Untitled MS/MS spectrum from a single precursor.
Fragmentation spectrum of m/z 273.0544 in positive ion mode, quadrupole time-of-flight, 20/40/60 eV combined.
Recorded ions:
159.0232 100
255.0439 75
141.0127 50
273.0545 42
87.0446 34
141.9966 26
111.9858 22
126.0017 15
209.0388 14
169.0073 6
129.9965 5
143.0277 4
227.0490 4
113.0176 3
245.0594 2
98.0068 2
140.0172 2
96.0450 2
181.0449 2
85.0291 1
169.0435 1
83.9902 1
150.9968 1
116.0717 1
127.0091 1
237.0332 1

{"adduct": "[M+H]+", "formula": "C10H12N2O5S", "groups": "carboxylic acid; amide; thiazole", "smiles": "O=C(O)c1csc(CNC(=O)C2COCCO2)n1"}
